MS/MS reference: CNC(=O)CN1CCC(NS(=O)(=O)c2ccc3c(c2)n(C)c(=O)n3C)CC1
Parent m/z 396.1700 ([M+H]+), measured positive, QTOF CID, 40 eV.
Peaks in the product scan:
msms = [(161.0718, 1.00, "C9H9N2O+"), (96.0815, 0.58, "C6H10N+"), (177.0669, 0.34), (225.0343, 0.29), (101.0713, 0.15, "C4H9N2O+"), (155.1184, 0.12, "C8H15N2O+"), (337.1338, 0.11, "C15H21N4O3S+"), (124.0762, 0.09, "C7H10NO+")]
